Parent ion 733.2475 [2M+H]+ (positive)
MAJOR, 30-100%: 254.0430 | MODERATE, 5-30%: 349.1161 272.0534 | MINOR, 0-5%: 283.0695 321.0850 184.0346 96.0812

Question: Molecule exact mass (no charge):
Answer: 366.1191
Question: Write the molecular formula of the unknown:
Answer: C18H17F3N2O3
Question: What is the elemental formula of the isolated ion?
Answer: C36H35F6N4O6+
Question: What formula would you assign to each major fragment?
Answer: 349.1161 C18H16F3N2O2+
Question: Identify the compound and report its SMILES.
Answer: Cc1oc(-c2cccc(C(F)(F)F)c2)nc1C(=O)N1CC(O)C2(CC2)C1
Question: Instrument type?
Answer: Bruker timsTOF Pro 2
Question: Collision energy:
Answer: 60 eV
Question: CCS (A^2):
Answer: 259.8
